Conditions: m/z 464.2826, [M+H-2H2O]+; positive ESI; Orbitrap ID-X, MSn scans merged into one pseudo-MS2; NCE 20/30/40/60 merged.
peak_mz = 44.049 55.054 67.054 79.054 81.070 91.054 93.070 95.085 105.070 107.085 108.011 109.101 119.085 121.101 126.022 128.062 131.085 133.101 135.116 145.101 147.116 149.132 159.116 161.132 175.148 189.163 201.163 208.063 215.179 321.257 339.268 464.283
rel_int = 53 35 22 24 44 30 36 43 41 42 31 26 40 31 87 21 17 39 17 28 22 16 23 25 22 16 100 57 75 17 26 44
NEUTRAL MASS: 499.2968
FORMULA: C26H45NO6S
CLASS: Lipids and lipid-like molecules > Steroids and steroid derivatives > Bile acids, alcohols and derivatives
SMILES: CC(CCC(=O)NCCS(=O)(=O)O)C1CCC2C3C(O)CC4CC(O)CCC4(C)C3CCC12C
REPORTED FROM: Homo sapiens
